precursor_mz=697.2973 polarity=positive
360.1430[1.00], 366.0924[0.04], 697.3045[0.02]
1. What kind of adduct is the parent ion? [2M+Na]+
2. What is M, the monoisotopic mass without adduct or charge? 337.1539
3. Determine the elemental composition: C18H19N5O2
4. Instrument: Bruker timsTOF Pro 2
5. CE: 20 eV
6. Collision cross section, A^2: 250.3
